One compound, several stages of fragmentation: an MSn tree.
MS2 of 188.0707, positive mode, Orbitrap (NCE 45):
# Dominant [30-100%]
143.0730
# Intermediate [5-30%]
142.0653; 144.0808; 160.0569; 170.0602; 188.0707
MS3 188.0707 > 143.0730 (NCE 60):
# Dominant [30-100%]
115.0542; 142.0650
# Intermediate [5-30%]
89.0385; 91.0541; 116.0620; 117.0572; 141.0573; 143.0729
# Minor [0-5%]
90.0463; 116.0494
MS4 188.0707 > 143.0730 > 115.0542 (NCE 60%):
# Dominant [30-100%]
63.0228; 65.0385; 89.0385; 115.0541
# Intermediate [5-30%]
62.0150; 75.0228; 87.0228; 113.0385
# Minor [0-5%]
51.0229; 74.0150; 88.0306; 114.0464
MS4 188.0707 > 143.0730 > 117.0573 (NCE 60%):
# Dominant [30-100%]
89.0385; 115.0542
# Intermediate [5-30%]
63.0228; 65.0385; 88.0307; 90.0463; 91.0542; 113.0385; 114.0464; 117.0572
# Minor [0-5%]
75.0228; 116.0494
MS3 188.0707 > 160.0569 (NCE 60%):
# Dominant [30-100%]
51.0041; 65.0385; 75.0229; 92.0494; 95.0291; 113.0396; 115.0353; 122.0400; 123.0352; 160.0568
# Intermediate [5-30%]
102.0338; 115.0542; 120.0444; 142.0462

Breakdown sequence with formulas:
C11H10NO2+ -(CHO2)-> C10H9N+ -(CH2N)-> C9H7+
C11H10NO2+ -(CHO2)-> C10H9N+ -(C2H2)-> C8H7N+
- Ion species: [M+H]+
- Anyone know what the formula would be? C11H9NO2
- Structure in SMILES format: O=C(O)Cc1ccc2cnccc2c1
- Chemical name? 2-(isoquinolin-6-yl)acetic acid
